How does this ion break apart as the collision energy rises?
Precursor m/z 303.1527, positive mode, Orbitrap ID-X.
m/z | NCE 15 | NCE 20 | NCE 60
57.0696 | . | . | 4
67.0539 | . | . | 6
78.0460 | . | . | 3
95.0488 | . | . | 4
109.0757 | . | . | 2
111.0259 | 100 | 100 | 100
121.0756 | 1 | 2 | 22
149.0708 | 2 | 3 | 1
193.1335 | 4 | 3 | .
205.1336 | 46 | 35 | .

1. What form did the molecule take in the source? [M+H]+
2. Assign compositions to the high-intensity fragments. 205.1336 C12H17N2O+, 121.0756 C7H9N2+, 111.0259 C6H7S+
3. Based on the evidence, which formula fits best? C17H22N2OS
4. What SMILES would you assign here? Cc1ccc(CNc2cccc(NC(=O)CC(C)C)c2)s1
